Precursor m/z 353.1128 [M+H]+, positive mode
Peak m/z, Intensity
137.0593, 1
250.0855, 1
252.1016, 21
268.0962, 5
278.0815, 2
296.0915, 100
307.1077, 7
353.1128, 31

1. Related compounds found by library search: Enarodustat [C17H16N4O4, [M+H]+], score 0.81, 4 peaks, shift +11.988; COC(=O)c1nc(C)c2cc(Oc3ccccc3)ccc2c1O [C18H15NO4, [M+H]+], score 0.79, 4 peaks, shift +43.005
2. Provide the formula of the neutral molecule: C19H16N2O5
3. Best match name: Roxadustat
4. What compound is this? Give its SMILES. Cc1nc(C(=O)NCC(=O)O)c(O)c2ccc(Oc3ccccc3)cc12
5. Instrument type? Orbitrap ID-X
6. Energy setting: 20% (normalized)
